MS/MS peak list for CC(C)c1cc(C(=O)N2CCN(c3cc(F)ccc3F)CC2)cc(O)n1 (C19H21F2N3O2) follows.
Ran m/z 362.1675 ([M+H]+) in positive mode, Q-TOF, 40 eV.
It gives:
masses = { 67.0550, 77.0393, 81.0707, 91.0550, 93.0706, 95.0497, 108.0816, 118.0657, 136.0761, 138.0919, 146.0609, 156.0622, 164.0711, 168.0628, 179.1186, 196.0810, 197.0889, 207.1133, 319.1262, 362.1684 };
heights = { 6, 5, 5, 11, 21, 8, 11, 5, 55, 15, 4, 8, 100, 6, 5, 4, 12, 17, 4, 18 };
Ion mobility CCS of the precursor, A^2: 196.2
